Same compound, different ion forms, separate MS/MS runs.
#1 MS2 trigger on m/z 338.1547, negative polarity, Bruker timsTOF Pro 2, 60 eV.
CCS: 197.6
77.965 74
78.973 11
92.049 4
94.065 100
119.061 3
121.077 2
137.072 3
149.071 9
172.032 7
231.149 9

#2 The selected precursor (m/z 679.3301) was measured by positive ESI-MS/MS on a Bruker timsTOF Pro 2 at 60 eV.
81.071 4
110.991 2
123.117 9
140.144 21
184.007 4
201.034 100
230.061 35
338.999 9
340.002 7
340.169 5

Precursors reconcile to 339.1620 from 338.1547 as [M-H]-, 339.1614 from 679.3301 as [2M+H]+.
FORMULA: C16H25N3O3S
FRAGMENTS: from the [2M+H]+ precursor, 340.169 C16H26N3O3S+, 184.007 C7H6NO3S+, 140.144 C9H18N+, 123.117 C9H15+, 81.071 C6H9+
SMILES: C1N(C(=O)c2[nH]c(C)c(S(N)(=O)=O)c2C)C(C(C)C)C12CCC2
NAME: 2,4-dimethyl-5-[1-(propan-2-yl)-2-azaspiro[3.3]heptane-2-carbonyl]-1H-pyrrole-3-sulfonamide
